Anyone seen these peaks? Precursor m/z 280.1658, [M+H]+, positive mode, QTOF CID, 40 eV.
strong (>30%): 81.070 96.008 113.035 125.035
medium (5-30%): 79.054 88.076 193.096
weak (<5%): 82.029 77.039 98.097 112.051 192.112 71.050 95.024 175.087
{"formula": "C14H21N3O3", "precursor_ion": "C14H22N3O3+", "smiles": "CCCC(=O)NC1(CNC(=O)c2ccon2)CCCC1"}
